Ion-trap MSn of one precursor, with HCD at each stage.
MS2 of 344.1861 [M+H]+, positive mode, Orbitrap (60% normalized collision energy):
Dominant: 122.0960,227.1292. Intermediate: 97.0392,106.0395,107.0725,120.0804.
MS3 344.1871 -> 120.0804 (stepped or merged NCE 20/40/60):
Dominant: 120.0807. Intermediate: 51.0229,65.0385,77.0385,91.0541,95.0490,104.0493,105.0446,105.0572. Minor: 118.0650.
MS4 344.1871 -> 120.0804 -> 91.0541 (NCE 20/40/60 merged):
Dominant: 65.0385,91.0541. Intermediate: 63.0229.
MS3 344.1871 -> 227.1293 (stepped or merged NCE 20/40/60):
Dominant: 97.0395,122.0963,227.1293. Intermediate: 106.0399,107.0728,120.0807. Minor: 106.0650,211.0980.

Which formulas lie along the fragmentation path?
C21H22N5+ -(C13H12N4)-> C8H10N+ -(CH3N)-> C7H7+
1. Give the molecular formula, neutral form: C21H21N5
2. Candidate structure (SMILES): Cc1ccc(Nc2c(-c3ccc(N(C)C)cc3)nc3ncccn23)cc1
